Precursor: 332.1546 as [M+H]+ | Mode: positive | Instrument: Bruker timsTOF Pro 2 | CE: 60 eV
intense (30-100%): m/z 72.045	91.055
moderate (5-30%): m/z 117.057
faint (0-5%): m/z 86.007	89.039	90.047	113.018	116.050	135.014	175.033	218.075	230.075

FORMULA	C16H21N5OS
SMILES	CN(C)C(=O)N1CCN(c2nnc(Cc3ccccc3)s2)CC1
NAME	4-(5-benzyl-1,3,4-thiadiazol-2-yl)-N,N-dimethylpiperazine-1-carboxamide
